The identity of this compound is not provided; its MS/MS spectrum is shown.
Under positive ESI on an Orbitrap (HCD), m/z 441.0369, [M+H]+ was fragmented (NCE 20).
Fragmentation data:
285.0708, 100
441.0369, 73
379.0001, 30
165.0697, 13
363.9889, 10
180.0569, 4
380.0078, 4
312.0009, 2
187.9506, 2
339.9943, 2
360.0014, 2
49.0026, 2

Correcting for [M+H]+, the parent compound comes out at 441.0369 - 1.0073 = 440.0296 Da.
Elemental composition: C17H15BrF2N4O3, +0.1 ppm, RDBE 11.
Explaining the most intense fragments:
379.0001 C15H10BrF2N4O+, loss of C2H6O2
363.9889 C15H9BrF2N3O+, loss of C2H7NO2
180.0569 C8H7FN3O+, loss of C9H9BrFNO2
Which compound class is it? Benzenoids > Benzene and substituted derivatives > Benzoic acids and derivatives
Which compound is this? Binimetinib, C17H15BrF2N4O3, SMILES Fc1cc(Br)ccc1Nc1c(C(=O)NOCCO)cc2c(ncn2C)c1F.
